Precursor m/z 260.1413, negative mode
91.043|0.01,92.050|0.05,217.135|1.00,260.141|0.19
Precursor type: [M-H]-
Possible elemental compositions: C11H20FN3O3 (-1.1 ppm), C12H24NO3P (-3.1 ppm), C14H19N3O2 (+3.3 ppm), C9H20ClN7 (+6.5 ppm); 9 CHNOPSFCl formulas within 10 ppm
Determine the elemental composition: C14H19N3O2
Main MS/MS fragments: 217.135 C13H17N2O-, 92.050 C6H6N-
Output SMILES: c1c(NC(N)=O)cccc1C(=O)N1CCCC(C)C1
Instrument: Bruker timsTOF Pro 2
Energy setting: stepped 20/40/60 eV
CCS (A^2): 164.0
